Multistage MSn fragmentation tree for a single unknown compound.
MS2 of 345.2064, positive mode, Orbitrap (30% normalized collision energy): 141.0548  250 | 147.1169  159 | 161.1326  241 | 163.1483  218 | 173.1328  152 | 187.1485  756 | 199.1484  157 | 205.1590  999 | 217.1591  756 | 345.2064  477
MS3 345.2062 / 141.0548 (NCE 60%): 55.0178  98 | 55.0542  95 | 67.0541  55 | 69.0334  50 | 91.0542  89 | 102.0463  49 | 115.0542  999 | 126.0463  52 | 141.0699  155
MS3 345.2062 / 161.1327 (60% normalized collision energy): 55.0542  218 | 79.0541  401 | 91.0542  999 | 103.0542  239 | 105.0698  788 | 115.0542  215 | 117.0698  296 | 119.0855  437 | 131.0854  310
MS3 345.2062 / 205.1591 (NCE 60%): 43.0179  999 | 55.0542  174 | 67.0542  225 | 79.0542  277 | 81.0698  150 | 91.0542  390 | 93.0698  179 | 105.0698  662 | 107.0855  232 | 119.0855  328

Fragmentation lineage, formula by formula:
C21H29O4+, minus C14H20O gives C7H9O3+
C21H29O4+, minus C9H12O4 gives C12H17+
C21H29O4+, minus C7H8O3 gives C14H21O+
Q: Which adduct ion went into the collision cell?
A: [M+H]+
Q: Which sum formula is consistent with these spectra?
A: C21H28O4
Q: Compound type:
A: Naphthopyrans
Q: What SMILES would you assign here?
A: CC1CC(=O)C2=C(O1)OC1(C)CCC3C(C)(C)C=CC(=O)C3(C)C1C2
